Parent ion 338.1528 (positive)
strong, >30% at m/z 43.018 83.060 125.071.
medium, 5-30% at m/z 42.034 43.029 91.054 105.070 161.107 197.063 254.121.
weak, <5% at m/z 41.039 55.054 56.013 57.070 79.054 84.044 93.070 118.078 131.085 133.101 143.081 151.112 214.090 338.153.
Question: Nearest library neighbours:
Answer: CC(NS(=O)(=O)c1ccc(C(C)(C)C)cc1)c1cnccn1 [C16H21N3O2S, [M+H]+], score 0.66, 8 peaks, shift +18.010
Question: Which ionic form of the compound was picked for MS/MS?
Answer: [M+H]+
Question: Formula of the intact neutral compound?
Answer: C16H23N3O3S
Question: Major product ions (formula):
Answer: 254.121 C13H20NO2S+; 214.090 C10H16NO2S+; 197.063 C10H13O2S+; 125.071 C6H9N2O+; 83.060 C4H7N2+; 57.070 C4H9+; 43.029 CH3N2+
Question: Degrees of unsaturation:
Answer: 7
Question: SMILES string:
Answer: Cc1nc(C(C)(C)NS(=O)(=O)c2ccc(C(C)(C)C)cc2)no1
Question: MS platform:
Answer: Orbitrap ID-X, MSn scans merged into one pseudo-MS2
Question: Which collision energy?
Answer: stepped or merged NCE 15/20/40/60
